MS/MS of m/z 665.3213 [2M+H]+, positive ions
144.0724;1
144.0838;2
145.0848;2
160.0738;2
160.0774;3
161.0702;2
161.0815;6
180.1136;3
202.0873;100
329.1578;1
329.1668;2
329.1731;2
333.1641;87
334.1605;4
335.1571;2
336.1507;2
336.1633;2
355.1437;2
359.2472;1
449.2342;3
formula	C18H24N2O2S
groups	amide, thioether, benzene ring
smiles	CC(=O)N1CCCc2cc(C(=O)N3CCSC(C)C3C)ccc21
name	1-[6-(2,3-dimethylthiomorpholine-4-carbonyl)-1,2,3,4-tetrahydroquinolin-1-yl]ethan-1-one
instrument	Bruker timsTOF Pro 2
collision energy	stepped 20/40/60 eV
ccs	250.5
